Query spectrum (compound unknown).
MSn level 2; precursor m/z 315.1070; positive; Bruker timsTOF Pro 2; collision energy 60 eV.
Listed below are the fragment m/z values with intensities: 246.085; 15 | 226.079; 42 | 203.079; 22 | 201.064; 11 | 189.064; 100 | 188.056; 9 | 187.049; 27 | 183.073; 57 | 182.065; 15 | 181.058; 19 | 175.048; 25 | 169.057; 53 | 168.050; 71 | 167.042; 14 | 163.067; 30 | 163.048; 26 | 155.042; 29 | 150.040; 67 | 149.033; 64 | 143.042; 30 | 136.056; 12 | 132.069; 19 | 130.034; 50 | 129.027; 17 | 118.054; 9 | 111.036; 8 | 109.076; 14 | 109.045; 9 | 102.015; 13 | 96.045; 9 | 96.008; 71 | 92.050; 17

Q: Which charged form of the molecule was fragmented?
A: [M+H]+
Q: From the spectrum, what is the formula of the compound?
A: C13H13F3N4O2
Q: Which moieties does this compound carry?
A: amide; imidazole; trifluoromethyl
Q: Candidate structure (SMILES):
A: O=C(NCC1CCc2nc(C(F)(F)F)cn2C1)c1ccon1
